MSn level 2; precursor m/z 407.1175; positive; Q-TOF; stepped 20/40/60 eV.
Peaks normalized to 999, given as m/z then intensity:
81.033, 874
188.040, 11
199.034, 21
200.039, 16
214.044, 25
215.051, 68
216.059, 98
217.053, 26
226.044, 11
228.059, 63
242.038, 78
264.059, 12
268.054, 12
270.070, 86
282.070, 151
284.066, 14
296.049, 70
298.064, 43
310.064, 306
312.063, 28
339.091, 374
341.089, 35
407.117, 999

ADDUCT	[M+H]+
NEUTRAL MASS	406.1100
PRECURSOR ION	C21H19N4O3S+
FRAGMENTS	339.091 C17H15N4O2S+; 310.064 C16H12N3O2S+; 81.033 C5H5O+
FORMULA	C21H18N4O3S
RDBE	15
GROUPS	amide, lactam, benzene ring, furan, imidazole, thiazole
SMILES	c1ccc(CN2CC(C(=O)Nc3ccc(-c4cn5ccsc5n4)cc3)CC2=O)o1
